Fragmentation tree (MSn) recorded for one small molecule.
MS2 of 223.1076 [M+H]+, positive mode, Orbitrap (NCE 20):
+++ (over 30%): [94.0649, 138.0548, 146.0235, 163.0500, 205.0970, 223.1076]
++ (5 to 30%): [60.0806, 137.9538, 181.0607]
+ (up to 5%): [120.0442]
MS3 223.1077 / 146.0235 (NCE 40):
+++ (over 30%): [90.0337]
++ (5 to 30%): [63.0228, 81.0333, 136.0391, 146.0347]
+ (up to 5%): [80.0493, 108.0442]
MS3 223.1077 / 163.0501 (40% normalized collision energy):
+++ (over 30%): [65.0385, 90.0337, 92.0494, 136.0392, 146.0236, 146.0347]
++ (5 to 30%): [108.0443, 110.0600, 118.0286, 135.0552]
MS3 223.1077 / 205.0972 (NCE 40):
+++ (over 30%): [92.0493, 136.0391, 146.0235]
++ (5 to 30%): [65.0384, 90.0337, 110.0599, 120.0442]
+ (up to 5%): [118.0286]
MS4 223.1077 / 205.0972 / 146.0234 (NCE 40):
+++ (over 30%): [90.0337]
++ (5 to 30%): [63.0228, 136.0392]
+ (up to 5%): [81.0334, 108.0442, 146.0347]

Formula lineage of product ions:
C11H15N2O3+, minus C3H11NO gives C8H4NO2+
C11H15N2O3+, minus C3H8O gives C8H7N2O2+
C11H15N2O3+, minus H2O gives C11H13N2O2+, minus C3H9N gives C8H4NO2+
FORMULA	C11H14N2O3
SMILES	CC(C)NC(=O)Nc1cccc(C(=O)O)c1
